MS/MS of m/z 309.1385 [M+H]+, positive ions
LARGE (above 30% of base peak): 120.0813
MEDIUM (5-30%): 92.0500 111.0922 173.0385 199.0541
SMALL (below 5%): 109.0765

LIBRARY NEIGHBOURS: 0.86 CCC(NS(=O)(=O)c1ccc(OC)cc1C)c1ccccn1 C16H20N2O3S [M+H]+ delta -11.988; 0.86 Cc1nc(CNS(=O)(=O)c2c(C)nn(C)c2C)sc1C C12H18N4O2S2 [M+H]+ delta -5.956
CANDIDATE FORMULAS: C15H26Cl2O2 (+0.8 ppm), C14H20N4O2S (+1.7 ppm), C11H24N4O2S2 (-9.2 ppm), C12H19F3N4S (+9.6 ppm); 33 CHNOPSFCl formulas within 10 ppm
FORMULA: C14H20N4O2S
GROUPS: sulfonamide; pyridine; pyrazole
SMILES: CCC(NS(=O)(=O)c1c(C)nn(C)c1C)c1ccccn1
INSTRUMENT: Bruker timsTOF Pro 2
COLLISION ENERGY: 40 eV
CCS: 169.1
